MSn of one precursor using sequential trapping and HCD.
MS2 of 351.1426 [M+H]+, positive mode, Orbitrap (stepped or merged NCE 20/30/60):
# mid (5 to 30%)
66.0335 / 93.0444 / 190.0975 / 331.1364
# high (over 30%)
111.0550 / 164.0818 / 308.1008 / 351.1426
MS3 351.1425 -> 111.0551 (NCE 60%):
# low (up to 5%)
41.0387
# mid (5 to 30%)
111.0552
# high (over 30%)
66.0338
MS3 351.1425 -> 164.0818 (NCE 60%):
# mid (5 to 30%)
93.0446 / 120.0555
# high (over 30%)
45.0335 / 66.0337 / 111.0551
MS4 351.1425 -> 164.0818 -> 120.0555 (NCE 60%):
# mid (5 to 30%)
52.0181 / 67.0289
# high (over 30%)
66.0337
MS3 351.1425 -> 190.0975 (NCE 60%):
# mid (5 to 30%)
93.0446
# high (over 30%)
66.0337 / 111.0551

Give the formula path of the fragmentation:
C17H18F3N4O+ -(C12H11F3N2)-> C5H7N2O+
C17H18F3N4O+ -(C9H8F3N)-> C8H10N3O+ -(C2H4O)-> C6H6N3+
C17H18F3N4O+ -(C7H6F3N)-> C10H12N3O+
formula	C17H17F3N4O
smiles	Cc1cncc(C(=O)N2CCN(c3cccc(C(F)(F)F)c3)CC2)n1
